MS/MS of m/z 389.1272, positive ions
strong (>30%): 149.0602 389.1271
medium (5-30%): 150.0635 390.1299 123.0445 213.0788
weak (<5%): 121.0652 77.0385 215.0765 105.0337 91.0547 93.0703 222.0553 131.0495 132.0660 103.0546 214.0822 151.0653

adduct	[M+H]+
formula	C20H21ClN2O4
diagnostic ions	91.0547 = benzyl/tropylium; 77.0385 = phenyl
rdbe	11
groups	amide; aniline nitrogen; benzene ring; morpholine; aryl chloride
smiles	O=C(Cc1ccc2c(c1)OCCO2)Nc1cc(Cl)ccc1N1CCOCC1
instrument	Bruker timsTOF Pro 2
collision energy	20/40/60 eV combined
ccs	191.1
